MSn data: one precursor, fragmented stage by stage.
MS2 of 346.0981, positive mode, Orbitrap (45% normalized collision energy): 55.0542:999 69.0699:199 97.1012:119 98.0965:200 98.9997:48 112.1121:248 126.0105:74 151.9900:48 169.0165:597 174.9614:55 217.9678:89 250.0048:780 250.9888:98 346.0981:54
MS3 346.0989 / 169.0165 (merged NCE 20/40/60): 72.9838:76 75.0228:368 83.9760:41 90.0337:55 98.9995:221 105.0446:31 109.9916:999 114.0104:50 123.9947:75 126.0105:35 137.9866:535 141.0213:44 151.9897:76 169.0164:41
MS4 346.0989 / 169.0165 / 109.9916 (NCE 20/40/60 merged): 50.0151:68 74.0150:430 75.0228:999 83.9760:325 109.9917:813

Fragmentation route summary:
C14H21ClN3O3S+, minus C7H15NO2S gives C7H6ClN2O+, minus CH3N2O gives C6H3Cl+
1. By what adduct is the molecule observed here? [M+H]+
2. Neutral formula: C14H20ClN3O3S
3. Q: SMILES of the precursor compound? CC1CCCC(C)N1NC(=O)c1ccc(Cl)c(S(N)(=O)=O)c1
4. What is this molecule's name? clopamide
